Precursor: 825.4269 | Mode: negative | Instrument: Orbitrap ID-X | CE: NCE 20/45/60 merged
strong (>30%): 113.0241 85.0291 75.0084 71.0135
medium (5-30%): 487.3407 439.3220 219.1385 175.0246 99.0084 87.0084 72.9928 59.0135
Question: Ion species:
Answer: [M-H]-
Question: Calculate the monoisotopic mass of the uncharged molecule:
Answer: 826.4351
Question: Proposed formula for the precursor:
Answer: C42H65O16-
Question: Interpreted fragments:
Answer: 113.0241 C5H5O3-; 85.0291 C4H5O2-; 75.0084 C2H3O3-
Question: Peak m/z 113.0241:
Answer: C5H5O3-
Question: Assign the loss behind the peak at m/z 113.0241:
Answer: C37H60O13
Question: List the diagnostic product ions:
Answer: 175.0246 = glucuronate minus water, 113.0241 = hexuronic-acid or hexose ring fragment, 59.0135 = acetate or sugar cross-ring ion
Question: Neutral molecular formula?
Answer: C42H66O16
Question: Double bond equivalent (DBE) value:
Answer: 10
Question: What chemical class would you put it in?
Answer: Terpene glycosides
Question: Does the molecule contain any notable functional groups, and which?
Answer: carboxylic acid; ester; alcohol; glycoside
Question: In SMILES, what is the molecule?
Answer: CC1(C)CCC2(C(=O)OC3OC(CO)C(O)C(O)C3O)CCC3(C)C(=CCC4C5(C)CCC(OC6OC(C(=O)O)C(O)C(O)C6O)C(CO)(CO)C5CCC43C)C2C1
